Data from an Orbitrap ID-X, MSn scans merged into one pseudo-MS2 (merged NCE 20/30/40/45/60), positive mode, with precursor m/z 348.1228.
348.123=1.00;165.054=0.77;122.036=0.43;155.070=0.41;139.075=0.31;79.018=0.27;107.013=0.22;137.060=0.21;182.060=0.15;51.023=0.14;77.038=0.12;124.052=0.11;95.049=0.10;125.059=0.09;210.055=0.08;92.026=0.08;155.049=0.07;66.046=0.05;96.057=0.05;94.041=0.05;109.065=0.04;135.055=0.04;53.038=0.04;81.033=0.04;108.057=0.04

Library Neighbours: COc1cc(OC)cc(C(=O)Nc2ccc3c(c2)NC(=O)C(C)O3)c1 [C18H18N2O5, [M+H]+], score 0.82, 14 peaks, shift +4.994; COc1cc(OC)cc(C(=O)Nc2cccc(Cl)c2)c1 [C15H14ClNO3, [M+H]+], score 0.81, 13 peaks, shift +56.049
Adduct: [M+H]+
Neutral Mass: 347.1158
Formula: C21H17NO4
Diagnostic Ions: 77.038 = phenyl
Smiles: COc1cc(OC)cc(C(=O)Nc2ccc3c(c2)oc2ccccc23)c1
